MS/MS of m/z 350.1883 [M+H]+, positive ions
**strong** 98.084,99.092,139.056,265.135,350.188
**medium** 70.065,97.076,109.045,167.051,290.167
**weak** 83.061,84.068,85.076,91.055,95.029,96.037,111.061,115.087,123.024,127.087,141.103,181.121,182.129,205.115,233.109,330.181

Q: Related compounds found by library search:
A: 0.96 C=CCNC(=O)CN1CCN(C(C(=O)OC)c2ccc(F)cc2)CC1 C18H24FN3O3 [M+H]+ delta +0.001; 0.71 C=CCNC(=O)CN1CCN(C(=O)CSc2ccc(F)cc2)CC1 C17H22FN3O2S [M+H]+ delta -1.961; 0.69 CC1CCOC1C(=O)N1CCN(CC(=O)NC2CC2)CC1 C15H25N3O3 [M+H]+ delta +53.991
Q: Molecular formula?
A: C18H24FN3O3
Q: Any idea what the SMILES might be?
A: COC(=O)C(c1ccc(F)cc1)N1CCN(CC(=O)NC2CC2)CC1
Q: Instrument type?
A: Bruker timsTOF Pro 2
Q: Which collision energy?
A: stepped 20/40/60 eV
Q: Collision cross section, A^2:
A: 182.7
